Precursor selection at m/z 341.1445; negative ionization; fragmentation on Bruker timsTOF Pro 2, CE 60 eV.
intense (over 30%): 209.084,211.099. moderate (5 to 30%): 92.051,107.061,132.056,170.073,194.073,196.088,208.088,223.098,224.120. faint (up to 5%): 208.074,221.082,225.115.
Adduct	[M-H]-
Formula	C18H22N4OS
Smiles	OC1(CNc2nc(-c3ccccn3)nc3c2CCC3)CCSCC1
